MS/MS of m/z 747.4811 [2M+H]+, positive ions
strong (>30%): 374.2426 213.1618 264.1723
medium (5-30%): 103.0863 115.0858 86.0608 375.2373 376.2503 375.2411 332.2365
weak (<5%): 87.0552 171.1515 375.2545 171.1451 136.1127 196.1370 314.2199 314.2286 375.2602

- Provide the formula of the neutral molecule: C21H31N3O3
- Formula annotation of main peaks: 374.2426 C21H32N3O3+; 264.1723 C14H22N3O2+; 115.0858 C5H11N2O+
- Which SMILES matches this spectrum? C1CN(C(=O)NCCCc2ccccc2)CCC2(CCOCC2)N1C(C)=O
- Instrument: Bruker timsTOF Pro 2
- CE: 40 eV
